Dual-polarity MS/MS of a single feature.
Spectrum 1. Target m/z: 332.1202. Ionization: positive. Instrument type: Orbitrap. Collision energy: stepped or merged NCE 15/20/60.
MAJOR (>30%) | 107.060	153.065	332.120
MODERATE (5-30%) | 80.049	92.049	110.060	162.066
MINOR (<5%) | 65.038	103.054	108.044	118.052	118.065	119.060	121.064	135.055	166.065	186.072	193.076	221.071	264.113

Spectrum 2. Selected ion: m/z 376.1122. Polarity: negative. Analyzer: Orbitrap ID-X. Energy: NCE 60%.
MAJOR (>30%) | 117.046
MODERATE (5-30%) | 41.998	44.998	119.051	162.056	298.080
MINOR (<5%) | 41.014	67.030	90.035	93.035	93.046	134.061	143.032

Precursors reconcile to 331.1129 from 332.1202 as [M+H]+, 331.1140 from 376.1122 as [M+HCOO]-.
1. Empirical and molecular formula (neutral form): C17H15F2N3O2
2. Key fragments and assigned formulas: from the [M+H]+ precursor, 186.072 C9H10F2NO+, 162.066 C8H8N3O+, 119.060 C7H7N2+, 118.052 C7H6N2+, 65.038 C5H5+
3. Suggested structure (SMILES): c1cc(OC(F)F)cc(C(C)NC(=O)c2ccc3cncn3c2)c1
